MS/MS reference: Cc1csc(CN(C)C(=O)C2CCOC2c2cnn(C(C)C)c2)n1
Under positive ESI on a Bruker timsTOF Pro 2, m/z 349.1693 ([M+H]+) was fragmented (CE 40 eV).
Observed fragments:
| m/z | rel. int. | ion |
|---|---|---|
| 69.0335 | 7 | C4H5O+ |
| 81.0445 | 19 | C4H5N2+ |
| 95.0238 | 6 | C4H3N2O+ |
| 95.0606 | 7 | C5H7N2+ |
| 97.0287 | 78 | C5H5O2+ |
| 100.0219 | 68 | C4H6NS+ |
| 109.0764 | 16 | C6H9N2+ |
| 112.0219 | 100 | C5H6NS+ |
| 119.0606 | 38 | C7H7N2+ |
| 123.0920 | 16 | C7H11N2+ |
| 137.0713 | 63 | C7H9N2O+ |
| 143.0642 | 18 | C6H11N2S+ |
| 147.0558 | 14 | C8H7N2O+ |
| 161.1063 | 6 | C10H13N2+ |
| 165.0664 | 39 | C8H9N2O2+ |
| 207.1124 | 19 | C11H15N2O2+ |
